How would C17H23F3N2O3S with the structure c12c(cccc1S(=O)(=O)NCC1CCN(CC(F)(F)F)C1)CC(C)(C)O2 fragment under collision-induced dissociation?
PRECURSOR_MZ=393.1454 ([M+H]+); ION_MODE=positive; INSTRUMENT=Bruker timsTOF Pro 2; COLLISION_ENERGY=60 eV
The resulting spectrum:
large [> 30 %]: 91.0549, 117.0712, 119.0865, 131.0505, 132.0577, 166.0851
medium [5–30 %]: 103.0551, 104.0628, 105.0343, 107.0502, 110.0220 [C3H3F3N+], 112.0377 [C3H5F3N+], 115.0553, 135.0814, 138.0536 [C5H7F3N+], 145.0660, 146.0735, 147.0815, 152.0694, 193.0330
